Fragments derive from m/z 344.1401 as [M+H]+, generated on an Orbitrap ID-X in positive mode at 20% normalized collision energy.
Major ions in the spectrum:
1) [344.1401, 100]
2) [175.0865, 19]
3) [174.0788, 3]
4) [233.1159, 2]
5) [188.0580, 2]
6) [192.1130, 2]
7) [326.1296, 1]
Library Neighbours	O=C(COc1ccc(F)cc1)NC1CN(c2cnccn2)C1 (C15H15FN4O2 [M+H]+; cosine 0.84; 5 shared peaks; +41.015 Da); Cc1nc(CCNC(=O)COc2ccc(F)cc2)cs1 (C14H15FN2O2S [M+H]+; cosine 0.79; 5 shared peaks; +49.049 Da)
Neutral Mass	343.1332
Candidate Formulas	C16H20F3N3S (-0.5 ppm), C18H18FN3O3 (-1.2 ppm), C21H17N3O2 (+2.2 ppm), C11H18FN9OS (-3.2 ppm), C14H27Cl2NO4 (+3.2 ppm); 31 CHNOPSFCl formulas within 5 ppm
Formula	C18H18FN3O3
Smiles	Cn1cc(-c2ccco2)nc1CCNC(=O)COc1ccc(F)cc1
